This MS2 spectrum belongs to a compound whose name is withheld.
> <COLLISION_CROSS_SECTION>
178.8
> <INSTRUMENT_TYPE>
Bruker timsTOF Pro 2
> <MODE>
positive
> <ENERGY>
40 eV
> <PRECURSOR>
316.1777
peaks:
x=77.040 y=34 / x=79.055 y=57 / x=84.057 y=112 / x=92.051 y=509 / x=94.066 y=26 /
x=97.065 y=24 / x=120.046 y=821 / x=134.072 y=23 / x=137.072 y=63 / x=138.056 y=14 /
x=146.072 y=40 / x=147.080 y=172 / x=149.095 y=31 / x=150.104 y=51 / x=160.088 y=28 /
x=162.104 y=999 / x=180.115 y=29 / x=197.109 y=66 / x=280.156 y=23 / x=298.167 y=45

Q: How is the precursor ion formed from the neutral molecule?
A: [M+H]+
Q: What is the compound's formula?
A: C16H21N5O2
Q: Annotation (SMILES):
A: Cc1cncc(C(=O)NCC2CC(c3nncn3C)CC2O)c1
